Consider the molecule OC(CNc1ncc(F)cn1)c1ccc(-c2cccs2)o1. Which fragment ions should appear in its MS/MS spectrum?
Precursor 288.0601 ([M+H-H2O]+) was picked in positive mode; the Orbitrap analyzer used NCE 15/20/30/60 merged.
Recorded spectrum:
176.0618 -> 100 [C9H7FN3+], 110.9896 -> 70, 288.0603 -> 67 [C14H11FN3OS+]
147.0259 -> 39 [C9H7S+], 270.0497 -> 32 [C14H9FN3S+], 174.0371 -> 21 [C10H8NS+]
173.0291 -> 11 [C10H7NS+], 115.0299 -> 9, 269.0417 -> 8 [C14H8FN3S+]
190.0410 -> 8, 204.0568 -> 7 [C10H7FN3O+], 97.0103 -> 7
124.0301 -> 6 [C5H3FN3+], 175.0212 -> 4 [C10H7OS+], 260.0653 -> 4 [C13H11FN3S+]
226.0772 -> 4
